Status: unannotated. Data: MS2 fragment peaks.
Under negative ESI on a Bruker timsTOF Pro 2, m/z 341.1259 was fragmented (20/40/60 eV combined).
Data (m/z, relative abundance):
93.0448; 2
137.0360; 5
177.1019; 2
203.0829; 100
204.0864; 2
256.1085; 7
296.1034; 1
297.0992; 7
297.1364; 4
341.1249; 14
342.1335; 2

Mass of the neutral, [M-H]- basis: 341.1259 + 1.0073 = 342.1332 Da
10 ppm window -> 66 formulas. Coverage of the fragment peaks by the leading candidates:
C17H18N4O4 +1.1 ppm, 99%
C12H19ClN8O2 +3.6 ppm, 99%
C15H23N2O5P -3.7 ppm, 99%
C11H19N8O3P +4.1 ppm, 99%
C10H15FN10O3 +5.6 ppm, 99%
Fragment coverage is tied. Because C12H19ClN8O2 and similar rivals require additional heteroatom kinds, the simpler C17H18N4O4 is chosen (+1.1 ppm; RDBE 11).
Product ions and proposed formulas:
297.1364 C16H17N4O2-, loss of CO2
297.0992 C15H13N4O3-, loss of C2H4O
256.1085 C14H14N3O2-, loss of C3H3NO2
137.0360 C6H5N2O2-, loss of C11H12N2O2
Cleaved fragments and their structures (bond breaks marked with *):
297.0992 *n1cc(C#N)c(=O)n(CC(=O)Nc2ccccc2CC)c1=O
What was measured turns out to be O=C(Cn1c(=O)c(C#N)cn(CCO)c1=O)Nc1ccccc1CC, i.e. C17H18N4O4.
